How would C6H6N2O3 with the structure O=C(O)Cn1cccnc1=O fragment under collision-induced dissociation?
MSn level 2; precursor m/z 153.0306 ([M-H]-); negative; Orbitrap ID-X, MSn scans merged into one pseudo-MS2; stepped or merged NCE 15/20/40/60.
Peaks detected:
109.0403 (100), 41.9982 (45), 82.0295 (18), 81.0217 (14), 54.0347 (11), 65.0143 (6), 81.0456 (6), 153.0299 (4), 52.0189 (2)
